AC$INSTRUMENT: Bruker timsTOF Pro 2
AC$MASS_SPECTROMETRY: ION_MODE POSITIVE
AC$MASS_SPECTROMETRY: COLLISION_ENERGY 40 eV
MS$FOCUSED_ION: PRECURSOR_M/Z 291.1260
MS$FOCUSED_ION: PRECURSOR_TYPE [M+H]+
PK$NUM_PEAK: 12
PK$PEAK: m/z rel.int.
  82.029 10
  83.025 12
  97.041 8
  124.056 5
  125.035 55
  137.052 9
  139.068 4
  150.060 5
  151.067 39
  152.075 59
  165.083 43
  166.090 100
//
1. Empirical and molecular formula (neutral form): C14H15FN4O2
2. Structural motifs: amide; aniline nitrogen; benzene ring; aryl fluoride
3. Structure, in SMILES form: Cc1nnc(CC(=O)N2CCN(C)c3cc(F)ccc32)o1
